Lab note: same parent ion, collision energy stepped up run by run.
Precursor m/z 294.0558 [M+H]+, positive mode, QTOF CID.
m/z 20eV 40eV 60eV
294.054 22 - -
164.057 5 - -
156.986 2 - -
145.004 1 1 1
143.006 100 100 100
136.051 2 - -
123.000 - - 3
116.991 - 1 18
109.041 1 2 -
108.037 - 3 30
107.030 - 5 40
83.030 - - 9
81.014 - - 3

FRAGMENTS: 143.006 C7H5ClF+, 108.037 C7H5F+, 107.030 C7H4F+
FORMULA: C12H9ClFN5O
SMILES: c1cc(F)c(Cn2nnc3c(cnn3C)c2=O)c(Cl)c1
